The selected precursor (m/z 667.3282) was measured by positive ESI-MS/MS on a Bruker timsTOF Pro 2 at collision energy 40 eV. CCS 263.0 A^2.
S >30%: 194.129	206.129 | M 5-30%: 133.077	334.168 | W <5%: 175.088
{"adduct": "[2M+H]+", "formula": "C16H20FN5O2", "fragments": "334.168 C16H21FN5O2+, 206.129 C11H16N3O+, 194.129 C10H16N3O+", "smiles": "CN1C(=O)CCC(CNC(=O)c2cc(F)c[nH]2)C1c1cnn(C)c1"}
